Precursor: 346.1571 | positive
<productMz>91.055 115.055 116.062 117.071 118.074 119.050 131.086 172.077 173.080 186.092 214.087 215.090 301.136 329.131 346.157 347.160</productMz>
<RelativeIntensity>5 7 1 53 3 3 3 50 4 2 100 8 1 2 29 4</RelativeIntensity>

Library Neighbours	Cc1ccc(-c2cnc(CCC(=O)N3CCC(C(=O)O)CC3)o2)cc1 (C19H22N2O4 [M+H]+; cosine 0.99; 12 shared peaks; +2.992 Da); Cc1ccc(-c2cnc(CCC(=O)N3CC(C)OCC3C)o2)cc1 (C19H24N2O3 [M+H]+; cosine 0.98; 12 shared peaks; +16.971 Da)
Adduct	[M+H]+
Candidate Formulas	C18H20FN3O3 (+2.8 ppm), C14H26ClF2NO4 (-5.8 ppm), C16H19F4N3O (+9.8 ppm); 59 CHNOPSFCl formulas within 10 ppm
Formula	C18H20FN3O3
Fragments	172.077 C8H11FNO2+; 115.055 C6H8FO+
Smiles	Cc1ccc(-c2cnc(CCC(=O)N3CC(F)CC3C(N)=O)o2)cc1
Instrument	Bruker timsTOF Pro 2
Collision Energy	20/40/60 eV combined
Ccs	183.2
